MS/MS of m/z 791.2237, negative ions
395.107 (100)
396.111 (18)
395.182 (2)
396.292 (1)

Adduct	[2M-H]-
Formula	C21H20N2O4S
Instrument	Bruker timsTOF Pro 2
Collision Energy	20 eV
Ccs	283.5
